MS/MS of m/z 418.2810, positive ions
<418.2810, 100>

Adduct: [M+H]+
Neutral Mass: 417.2740
Candidate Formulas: C20H37F2N5S (-0.1 ppm), C22H35N5O3 (-0.6 ppm), C18H39F3N3O2P (+1.3 ppm), C22H38ClF2N3 (+3.6 ppm), C20H40N3O4P (-4.6 ppm); 15 CHNOPSFCl formulas within 5 ppm
Formula: C22H35N5O3
Rdbe: 8
Instrument: Orbitrap ID-X
Collision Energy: NCE 20%
